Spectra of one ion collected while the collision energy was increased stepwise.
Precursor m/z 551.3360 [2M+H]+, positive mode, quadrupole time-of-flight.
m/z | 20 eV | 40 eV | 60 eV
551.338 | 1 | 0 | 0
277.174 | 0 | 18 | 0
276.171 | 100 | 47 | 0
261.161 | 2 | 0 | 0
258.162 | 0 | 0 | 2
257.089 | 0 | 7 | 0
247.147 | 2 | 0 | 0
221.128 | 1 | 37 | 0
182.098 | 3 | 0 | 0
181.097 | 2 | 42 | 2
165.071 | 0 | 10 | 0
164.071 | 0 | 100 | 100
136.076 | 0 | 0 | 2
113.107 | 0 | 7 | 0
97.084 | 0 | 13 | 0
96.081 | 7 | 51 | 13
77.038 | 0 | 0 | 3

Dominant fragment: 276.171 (C15H22N3O2+) at low energy, 164.071 (C9H10NO2+) at high energy.
Question: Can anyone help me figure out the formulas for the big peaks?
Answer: 276.171 C15H22N3O2+; 221.128 C12H17N2O2+; 181.097 C9H13N2O2+; 164.071 C9H10NO2+; 96.081 C6H10N+
Question: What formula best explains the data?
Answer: C15H21N3O2
Question: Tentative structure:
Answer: CCc1nc(O)c(C(=O)NC2CC3(C2)CC3N)cc1C
